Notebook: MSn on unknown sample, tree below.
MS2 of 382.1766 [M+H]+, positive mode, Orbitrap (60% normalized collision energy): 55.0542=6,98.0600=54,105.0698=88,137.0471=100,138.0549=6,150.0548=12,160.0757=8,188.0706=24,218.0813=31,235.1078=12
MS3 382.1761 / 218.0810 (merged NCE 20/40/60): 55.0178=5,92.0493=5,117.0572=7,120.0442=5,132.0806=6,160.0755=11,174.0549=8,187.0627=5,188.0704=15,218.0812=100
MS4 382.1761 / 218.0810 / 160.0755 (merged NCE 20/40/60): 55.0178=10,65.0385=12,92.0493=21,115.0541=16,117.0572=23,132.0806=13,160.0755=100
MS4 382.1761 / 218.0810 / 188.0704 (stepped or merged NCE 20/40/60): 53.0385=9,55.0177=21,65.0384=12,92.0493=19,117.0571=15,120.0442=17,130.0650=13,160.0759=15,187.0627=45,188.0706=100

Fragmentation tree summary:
C21H24N3O4+, minus C9H12N2O gives C12H12NO3+, minus C2H2O2 gives C10H10NO+
C21H24N3O4+, minus C9H12N2O gives C12H12NO3+, minus CH2O gives C11H10NO2+
formula	C21H23N3O4
smiles	O=C(NCCc1ccccc1)NCC1CC(=O)N(c2ccc3c(c2)OCO3)C1
